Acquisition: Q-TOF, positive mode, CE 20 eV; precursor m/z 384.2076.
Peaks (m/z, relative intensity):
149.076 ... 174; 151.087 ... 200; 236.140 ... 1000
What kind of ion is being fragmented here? [M+H]+. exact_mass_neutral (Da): 383.2009. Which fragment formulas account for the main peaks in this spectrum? 236.140 C12H18N3O2+; 151.087 C8H11N2O+; 149.076 C10H10F+. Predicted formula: C22H26FN3O2. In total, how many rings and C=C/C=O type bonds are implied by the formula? 11. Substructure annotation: amide; tertiary amine; benzene ring; aryl fluoride. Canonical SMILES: CCN(CC(=O)Nc1ccc(NC(C)=O)cc1)C1CCCc2ccc(F)cc21.
